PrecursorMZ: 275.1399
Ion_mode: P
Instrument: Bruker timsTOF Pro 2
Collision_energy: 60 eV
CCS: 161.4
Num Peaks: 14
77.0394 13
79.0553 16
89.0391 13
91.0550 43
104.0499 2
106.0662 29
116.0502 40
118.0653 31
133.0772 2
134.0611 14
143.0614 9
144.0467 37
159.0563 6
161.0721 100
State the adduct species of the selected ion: [M+H]+. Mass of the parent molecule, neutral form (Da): 274.1317. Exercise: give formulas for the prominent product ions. 161.0721 C9H9N2O+; 144.0467 C9H6NO+; 143.0614 C9H7N2+; 79.0553 C6H7+; 77.0394 C6H5+. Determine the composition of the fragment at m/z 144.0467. C9H6NO+. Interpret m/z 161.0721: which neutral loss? C6H10O2. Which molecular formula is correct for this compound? C15H18N2O3. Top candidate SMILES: Cc1cccc2c(=O)n(CC3(O)CCCOC3)cnc12.
